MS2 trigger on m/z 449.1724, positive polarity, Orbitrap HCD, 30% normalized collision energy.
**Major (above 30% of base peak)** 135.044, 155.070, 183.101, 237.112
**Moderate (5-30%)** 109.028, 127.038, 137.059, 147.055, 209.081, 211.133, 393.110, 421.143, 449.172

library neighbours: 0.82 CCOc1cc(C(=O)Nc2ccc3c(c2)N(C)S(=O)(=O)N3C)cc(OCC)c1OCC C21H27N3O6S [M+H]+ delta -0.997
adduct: [M+H]+
candidate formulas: C17H29ClN6O4S (-1.8 ppm), C14H24N8O9 (-3.3 ppm), C22H28N2O6S (-3.8 ppm); 117 CHNOPSFCl formulas within 5 ppm
formula: C22H28N2O6S
smiles: CCOc1cc(C(=O)Nc2ccc(N3CCCS3(=O)=O)cc2)cc(OCC)c1OCC
